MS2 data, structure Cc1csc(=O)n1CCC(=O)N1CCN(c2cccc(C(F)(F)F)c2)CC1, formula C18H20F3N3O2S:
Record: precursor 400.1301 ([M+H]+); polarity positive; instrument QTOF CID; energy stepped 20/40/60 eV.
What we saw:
100.0218; 0.04 <C4H6NS+> / 116.0169; 0.32 <C4H6NOS+> / 128.0170; 0.07 <C5H6NOS+> / 170.0276; 1.00 <C7H8NO2S+> / 172.0258; 0.06 / 188.0684; 0.04 <C9H9F3N+> / 231.1111; 0.09 <C11H14F3N2+> / 242.0790; 0.03 <C12H11F3NO+> / 285.1211; 0.07 <C14H16F3N2O+> / 400.1310; 0.32 <C18H21F3N3O2S+>
